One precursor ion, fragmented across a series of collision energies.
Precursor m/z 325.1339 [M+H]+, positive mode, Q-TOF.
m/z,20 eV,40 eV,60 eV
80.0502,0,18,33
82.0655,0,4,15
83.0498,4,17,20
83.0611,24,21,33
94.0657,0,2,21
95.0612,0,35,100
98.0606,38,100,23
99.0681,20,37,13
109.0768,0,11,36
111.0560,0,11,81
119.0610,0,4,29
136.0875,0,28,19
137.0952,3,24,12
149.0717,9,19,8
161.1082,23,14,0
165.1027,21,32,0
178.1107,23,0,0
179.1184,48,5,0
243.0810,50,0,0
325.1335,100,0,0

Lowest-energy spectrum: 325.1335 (C14H21N4O3S+) on top. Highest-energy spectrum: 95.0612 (C5H7N2+) on top.
FRAGMENTS	243.0810 C10H15N2O3S+, 165.1027 C9H13N2O+, 149.0717 C8H9N2O+, 136.0875 C7H10N3+, 119.0610 C7H7N2+, 111.0560 C5H7N2O+, 109.0768 C6H9N2+, 98.0606 C5H8NO+
FORMULA	C14H20N4O3S
SMILES	Cn1cc(C2OCCCC2NS(=O)(=O)CC2(C#N)CC2)cn1
